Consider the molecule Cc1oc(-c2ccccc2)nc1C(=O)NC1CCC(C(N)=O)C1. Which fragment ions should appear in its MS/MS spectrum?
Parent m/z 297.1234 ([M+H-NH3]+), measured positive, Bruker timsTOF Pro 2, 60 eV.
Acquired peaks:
mz = [77.0386, 89.0387, 116.0500, 144.0448]
h = [6, 20, 100, 24]
ion = ["C6H5+", "", "C8H6N+", "C9H6NO+"]
